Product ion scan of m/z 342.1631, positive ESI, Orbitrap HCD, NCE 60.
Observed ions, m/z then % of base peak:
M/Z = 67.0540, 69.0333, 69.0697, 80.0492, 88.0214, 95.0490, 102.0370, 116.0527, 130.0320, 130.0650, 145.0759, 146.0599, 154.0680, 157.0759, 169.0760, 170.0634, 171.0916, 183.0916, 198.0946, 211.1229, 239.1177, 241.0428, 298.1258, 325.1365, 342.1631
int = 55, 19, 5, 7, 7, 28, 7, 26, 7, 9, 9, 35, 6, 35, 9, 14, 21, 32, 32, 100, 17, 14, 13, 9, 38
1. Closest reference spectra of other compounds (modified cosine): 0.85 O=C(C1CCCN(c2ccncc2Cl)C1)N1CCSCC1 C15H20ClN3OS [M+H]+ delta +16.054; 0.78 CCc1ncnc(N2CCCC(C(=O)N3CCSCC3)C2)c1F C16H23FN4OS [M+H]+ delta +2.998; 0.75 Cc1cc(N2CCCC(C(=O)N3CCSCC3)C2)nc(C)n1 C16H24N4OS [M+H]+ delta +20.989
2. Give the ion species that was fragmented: [M+H]+
3. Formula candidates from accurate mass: C11H27N5O3S2 (+0.9 ppm), C19H23N3OS (-1.1 ppm), C13H22F3N3O4 (-1.2 ppm), C15H26ClF2NO3 (-3.2 ppm), C10H23N5O8 (+3.4 ppm); 19 CHNOPSFCl formulas within 5 ppm
4. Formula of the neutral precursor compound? C19H23N3OS
